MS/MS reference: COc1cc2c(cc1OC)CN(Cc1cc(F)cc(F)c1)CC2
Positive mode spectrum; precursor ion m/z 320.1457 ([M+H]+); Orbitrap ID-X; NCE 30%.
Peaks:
peak;m/z;rel_int;ion
1;320.1452;93;C18H20F2NO2+
2;193.1095;26;C11H15NO2+
3;179.1064;100;C11H15O2+
4;177.0908;9;C11H13O2+
5;176.0829;13;C11H12O2+
6;165.0908;95;C10H13O2+
7;164.0830;28;C10H12O2+
8;156.0616;89;C8H8F2N+
9;151.0752;5;C9H11O2+
10;127.0351;25;C7H5F2+
